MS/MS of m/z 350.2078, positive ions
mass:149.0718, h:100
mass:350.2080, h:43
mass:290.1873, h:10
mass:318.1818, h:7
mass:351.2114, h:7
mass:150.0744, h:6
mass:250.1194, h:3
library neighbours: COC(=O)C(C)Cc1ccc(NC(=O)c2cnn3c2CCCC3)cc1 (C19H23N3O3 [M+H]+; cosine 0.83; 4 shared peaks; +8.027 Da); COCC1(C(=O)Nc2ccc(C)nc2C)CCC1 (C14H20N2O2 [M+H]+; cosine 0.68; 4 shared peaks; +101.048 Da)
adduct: [M+H]+
formula: C18H27N3O4
rdbe: 7
smiles: CCOC1CC(NC(=O)c2cnn3c2CCCC3)(C(=O)OC)C1(C)C
instrument: Bruker timsTOF Pro 2
collision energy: 20 eV
ccs: 183.2
